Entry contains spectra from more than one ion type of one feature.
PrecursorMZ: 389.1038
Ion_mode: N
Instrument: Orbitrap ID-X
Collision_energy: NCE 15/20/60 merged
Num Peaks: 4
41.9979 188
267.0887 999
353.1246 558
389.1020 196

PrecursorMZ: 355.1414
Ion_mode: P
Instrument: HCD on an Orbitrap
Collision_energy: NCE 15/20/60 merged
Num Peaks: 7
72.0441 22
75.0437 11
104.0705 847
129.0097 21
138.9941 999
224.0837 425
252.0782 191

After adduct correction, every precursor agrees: 354.1344 from 389.1038 as [M+Cl]-, 354.1341 from 355.1414 as [M+H]+.
Anyone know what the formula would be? C17H23ClN2O4. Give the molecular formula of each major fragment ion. from the [M+Cl]- precursor, 41.9979 CNO-. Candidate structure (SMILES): COC(=O)CCNC(=O)C(CC(C)C)NC(=O)c1ccc(Cl)cc1.
